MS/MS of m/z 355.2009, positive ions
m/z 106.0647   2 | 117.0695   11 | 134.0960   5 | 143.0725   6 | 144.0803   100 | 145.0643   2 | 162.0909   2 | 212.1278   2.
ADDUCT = [M+H]+
NEUTRAL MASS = 354.1943
FORMULA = C21H26N2O3
CLASS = Alkaloids and derivatives > Yohimbine alkaloids
SMILES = COC(=O)C1C(O)CCC2CN3CCc4c([nH]c5ccccc45)C3CC21
INSTRUMENT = Orbitrap ID-X
COLLISION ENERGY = 60% (normalized)
